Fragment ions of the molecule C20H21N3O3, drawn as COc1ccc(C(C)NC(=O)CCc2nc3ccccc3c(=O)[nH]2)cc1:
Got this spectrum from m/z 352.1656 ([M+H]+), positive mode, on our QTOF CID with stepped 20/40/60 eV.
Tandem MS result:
> 30 %: 135.0815 [C9H11O+]. 5–30 %: 79.0556 [C6H7+], 103.0553 [C8H7+], 105.0709 [C8H9+], 173.0718 [C10H9N2O+], 201.0667 [C11H9N2O2+], 218.0932 [C11H12N3O2+]. ≤ 5 %: 77.0401 [C6H5+], 91.0555 [C7H7+], 120.0580, 352.1661 [C20H22N3O3+].
